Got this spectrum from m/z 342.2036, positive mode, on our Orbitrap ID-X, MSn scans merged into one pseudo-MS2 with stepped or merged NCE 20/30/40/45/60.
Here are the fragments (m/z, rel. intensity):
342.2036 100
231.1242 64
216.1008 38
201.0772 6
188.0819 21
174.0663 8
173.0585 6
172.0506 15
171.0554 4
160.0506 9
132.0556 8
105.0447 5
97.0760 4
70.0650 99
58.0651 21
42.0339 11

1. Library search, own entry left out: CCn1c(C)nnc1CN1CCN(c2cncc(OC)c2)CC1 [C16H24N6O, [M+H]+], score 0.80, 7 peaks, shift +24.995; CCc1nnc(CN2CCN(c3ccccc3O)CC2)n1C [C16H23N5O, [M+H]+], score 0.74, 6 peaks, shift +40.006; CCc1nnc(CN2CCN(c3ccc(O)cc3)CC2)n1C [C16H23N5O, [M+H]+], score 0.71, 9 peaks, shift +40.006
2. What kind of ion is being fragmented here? [M+H]+
3. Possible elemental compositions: C17H23N7O (-0.2 ppm), C13H28FN3O6 (+0.3 ppm), C14H32FN3OS2 (-2.2 ppm), C22H25F2N (+2.4 ppm), C14H29F2N3O2S (+4.3 ppm); 15 CHNOPSFCl formulas within 5 ppm
4. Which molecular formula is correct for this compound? C17H23N7O
5. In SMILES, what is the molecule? CC(C)c1n[nH]c(CN2CCN(c3cccc4[nH]c(=O)[nH]c34)CC2)n1
